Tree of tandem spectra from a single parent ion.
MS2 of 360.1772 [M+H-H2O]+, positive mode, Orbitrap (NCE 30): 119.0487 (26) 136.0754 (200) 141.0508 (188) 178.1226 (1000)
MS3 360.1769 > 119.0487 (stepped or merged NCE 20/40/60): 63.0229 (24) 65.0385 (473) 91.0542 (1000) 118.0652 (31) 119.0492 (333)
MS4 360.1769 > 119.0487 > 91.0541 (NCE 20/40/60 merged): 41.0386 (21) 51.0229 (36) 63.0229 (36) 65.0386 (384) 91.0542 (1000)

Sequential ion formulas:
C21H24F2NO2+ -(C13H17F2NO)-> C8H7O+ -(CO)-> C7H7+
1. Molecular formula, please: C21H25F2NO3
2. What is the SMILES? CC(C)Oc1ccc(C(O)CNC(=O)CC(C)c2ccc(F)cc2F)cc1
